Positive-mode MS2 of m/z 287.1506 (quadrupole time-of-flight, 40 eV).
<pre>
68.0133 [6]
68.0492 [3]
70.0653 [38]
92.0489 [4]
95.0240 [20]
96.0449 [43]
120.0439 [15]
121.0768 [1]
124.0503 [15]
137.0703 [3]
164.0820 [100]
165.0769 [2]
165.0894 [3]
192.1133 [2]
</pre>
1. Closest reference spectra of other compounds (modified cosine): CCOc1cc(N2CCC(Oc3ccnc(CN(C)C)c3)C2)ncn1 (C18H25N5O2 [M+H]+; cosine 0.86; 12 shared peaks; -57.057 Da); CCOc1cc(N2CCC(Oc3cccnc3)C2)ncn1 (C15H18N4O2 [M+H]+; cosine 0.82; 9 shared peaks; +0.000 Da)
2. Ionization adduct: [M+H]+
3. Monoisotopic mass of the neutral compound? 286.1430
4. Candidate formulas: C15H18N4O2 (+1.2 ppm), C10H19ClN8 (+4.2 ppm), C8H15FN10O (+6.6 ppm), C7H23ClN8S (-7.6 ppm), C11H24ClFN2O3 (-9.2 ppm); 24 CHNOPSFCl formulas within 10 ppm
5. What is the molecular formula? C15H18N4O2
6. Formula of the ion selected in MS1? C15H19N4O2+
7. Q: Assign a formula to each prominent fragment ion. 164.0820 C8H10N3O+, 96.0449 C5H6NO+, 70.0653 C4H8N+
8. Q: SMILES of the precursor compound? CCOc1cc(N2CCC(Oc3ccncc3)C2)ncn1
